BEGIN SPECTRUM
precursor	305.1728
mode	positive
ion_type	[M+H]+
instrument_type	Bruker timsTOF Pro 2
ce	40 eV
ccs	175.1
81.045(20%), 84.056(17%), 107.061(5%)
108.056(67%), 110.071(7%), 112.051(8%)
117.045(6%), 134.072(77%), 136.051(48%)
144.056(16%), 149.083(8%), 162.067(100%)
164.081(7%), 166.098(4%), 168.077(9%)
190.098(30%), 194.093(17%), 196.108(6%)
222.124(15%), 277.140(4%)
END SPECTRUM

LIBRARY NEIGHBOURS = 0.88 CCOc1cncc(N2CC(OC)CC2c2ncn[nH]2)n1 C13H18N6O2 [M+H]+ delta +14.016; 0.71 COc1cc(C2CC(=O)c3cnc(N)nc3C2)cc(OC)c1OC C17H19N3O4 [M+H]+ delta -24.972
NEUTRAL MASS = 304.1648
CANDIDATE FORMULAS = C14H20N6O2 (+2.5 ppm), C9H21ClN10 (+5.3 ppm), C18H24O4 (-6.4 ppm), C13H24N2O6 (+6.9 ppm), C16H29ClOS (+9.1 ppm); 23 CHNOPSFCl formulas within 10 ppm
FORMULA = C14H20N6O2
FRAGMENTS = 162.067 C8H8N3O+, 134.072 C7H8N3+, 108.056 C5H6N3+
GROUPS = methoxy, pyrrolidine
SMILES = C1C(OC)CN(c2cncc(OCC)n2)C1c1nc(C)n[nH]1
